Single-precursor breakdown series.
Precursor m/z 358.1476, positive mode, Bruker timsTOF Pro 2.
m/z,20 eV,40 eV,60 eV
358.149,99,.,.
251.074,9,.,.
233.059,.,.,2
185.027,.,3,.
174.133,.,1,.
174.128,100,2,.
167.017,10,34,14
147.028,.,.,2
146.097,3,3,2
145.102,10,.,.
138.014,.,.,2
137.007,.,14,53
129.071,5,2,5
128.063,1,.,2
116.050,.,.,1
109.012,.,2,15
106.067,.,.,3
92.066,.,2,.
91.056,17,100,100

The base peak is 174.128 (C12H16N+) when the collision energy is low and 91.056 (C7H7+) when it is high.
{"adduct": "[M+H]+", "fragments": "174.128 C12H16N+, 167.017 C8H7O2S+, 145.102 C11H13+, 137.007 C7H5OS+, 109.012 C6H5S+, 91.056 C7H7+", "formula": "C20H23NO3S", "smiles": "O=C(c1cc2c(s1)CCOC2)N(Cc1ccccc1)CC1(CO)CC1"}
